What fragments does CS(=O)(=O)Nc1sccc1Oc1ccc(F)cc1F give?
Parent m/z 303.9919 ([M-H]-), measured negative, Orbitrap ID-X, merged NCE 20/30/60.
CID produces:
303.9914 25 "C11H8F2NO3S2-"
283.9853 5 "C11H7FNO3S2-"
206.0074 100 "C10H5FNOS-"
204.9995 6 "C10H4FNOS-"
111.9856 6
84.9747 11
78.9853 81 "CH3O2S-"
63.9619 55 "O2S-"
